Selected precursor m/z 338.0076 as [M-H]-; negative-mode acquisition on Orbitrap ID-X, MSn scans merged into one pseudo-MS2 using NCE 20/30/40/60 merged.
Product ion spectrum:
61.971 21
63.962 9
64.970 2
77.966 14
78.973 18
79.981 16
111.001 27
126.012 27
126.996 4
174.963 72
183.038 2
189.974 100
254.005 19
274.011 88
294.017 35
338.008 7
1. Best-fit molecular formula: C12H12ClF2NO4S
2. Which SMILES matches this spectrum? C1CC(F)(F)CC1NS(=O)(=O)c1ccc(C(=O)O)cc1Cl
